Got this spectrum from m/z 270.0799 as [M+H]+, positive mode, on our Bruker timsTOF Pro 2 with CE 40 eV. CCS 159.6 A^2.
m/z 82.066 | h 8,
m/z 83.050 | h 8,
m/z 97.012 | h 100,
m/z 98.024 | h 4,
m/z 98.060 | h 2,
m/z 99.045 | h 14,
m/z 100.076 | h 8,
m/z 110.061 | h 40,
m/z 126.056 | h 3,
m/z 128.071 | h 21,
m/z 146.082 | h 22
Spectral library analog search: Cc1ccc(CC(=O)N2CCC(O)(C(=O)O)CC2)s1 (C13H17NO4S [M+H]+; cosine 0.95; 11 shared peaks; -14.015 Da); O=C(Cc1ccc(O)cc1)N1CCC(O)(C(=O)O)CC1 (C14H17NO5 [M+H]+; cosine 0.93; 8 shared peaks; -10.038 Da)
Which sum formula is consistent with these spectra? C12H15NO4S
Interpreted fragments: 146.082 C6H12NO3+; 110.061 C6H8NO+; 97.012 C5H5S+
Annotated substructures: carboxylic acid, amide, alcohol, piperidine, thiophene
Translate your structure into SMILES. O=C(Cc1ccsc1)N1CCC(O)(C(=O)O)CC1
Common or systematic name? 4-hydroxy-1-[2-(thiophen-3-yl)acetyl]piperidine-4-carboxylic acid
